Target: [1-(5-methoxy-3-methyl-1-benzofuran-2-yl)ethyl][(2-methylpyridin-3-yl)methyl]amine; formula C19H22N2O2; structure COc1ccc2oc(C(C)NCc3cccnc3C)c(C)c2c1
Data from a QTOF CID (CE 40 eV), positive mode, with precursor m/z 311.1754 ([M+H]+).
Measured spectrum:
s (> 30 %): 106.0657 [C7H8N+]; 189.0916 [C12H13O2+]; 204.1033 [C12H14NO2+]
m (5–30 %): 93.0582 [C6H7N+]; 108.0815 [C7H10N+]; 146.0731 [C10H10O+]; 161.0605 [C10H9O2+]; 161.0967 [C11H13O+]; 174.0682 [C11H10O2+]
w (≤ 5 %): 77.0395 [C6H5+]; 91.0551 [C7H7+]; 121.0659 [C8H9O+]; 129.0707 [C10H9+]; 135.0812 [C9H11O+]; 147.0805 [C10H11O+]; 253.1107
